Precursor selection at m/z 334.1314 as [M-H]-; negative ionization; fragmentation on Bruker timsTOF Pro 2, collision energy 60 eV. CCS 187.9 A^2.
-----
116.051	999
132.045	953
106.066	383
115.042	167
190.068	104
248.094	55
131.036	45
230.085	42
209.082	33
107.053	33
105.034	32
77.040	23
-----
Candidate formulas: C18H17N5O2 (+1.3 ppm), C13H20F3N5S (-1.4 ppm), C14H26Cl2F3N (-2.3 ppm), C17H22ClN3O2 (-4.1 ppm); 49 CHNOPSFCl formulas within 10 ppm. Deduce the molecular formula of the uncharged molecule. C18H17N5O2. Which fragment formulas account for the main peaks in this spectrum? 132.045 C8H6NO-; 116.051 C8H6N-; 106.066 C7H8N-. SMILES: CNC(=O)c1ccc(NC(=O)c2cccc(-n3ccnn3)c2)c(C)c1.
